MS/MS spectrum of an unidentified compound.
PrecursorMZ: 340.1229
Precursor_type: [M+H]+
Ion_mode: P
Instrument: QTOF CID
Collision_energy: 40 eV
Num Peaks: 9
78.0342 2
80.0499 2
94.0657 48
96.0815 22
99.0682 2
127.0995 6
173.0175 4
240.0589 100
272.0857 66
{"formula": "C16H19ClFN3O2", "rdbe": "8", "smiles": "COC1CC(c2ncc[nH]2)N(CCOc2ccc(F)cc2Cl)C1"}
